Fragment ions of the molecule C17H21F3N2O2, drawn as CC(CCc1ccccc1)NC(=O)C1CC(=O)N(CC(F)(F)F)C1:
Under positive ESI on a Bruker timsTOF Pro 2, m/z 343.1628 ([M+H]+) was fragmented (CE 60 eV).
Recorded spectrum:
strong (>30%): 91.055
medium (5-30%): 146.042 112.038 [C3H5F3N+] 110.022 [C3H3F3N+] 92.031 [C3H4F2N+]
weak (<5%): 166.048 [C6H7F3NO+] 138.054 [C7H8NO2+] 83.012 [C4H3O2+] 65.039
CCS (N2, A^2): 172.4
